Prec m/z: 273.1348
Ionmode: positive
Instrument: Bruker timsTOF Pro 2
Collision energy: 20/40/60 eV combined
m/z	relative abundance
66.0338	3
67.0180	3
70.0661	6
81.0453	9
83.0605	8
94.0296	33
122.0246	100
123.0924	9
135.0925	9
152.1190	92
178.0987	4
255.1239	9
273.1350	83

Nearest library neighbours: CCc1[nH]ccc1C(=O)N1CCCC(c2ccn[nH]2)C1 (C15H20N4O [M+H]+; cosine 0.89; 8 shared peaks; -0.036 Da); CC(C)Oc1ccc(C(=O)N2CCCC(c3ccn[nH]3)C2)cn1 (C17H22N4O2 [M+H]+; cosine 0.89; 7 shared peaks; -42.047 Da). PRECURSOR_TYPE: [M+H]+. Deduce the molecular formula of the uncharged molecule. C14H16N4O2. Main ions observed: 255.1239 C14H15N4O+, 152.1190 C8H14N3+, 135.0925 C8H11N2+, 122.0246 C6H4NO2+, 94.0296 C5H4NO+. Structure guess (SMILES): O=C(c1ccc[nH]c1=O)N1CCCC(c2ccn[nH]2)C1.
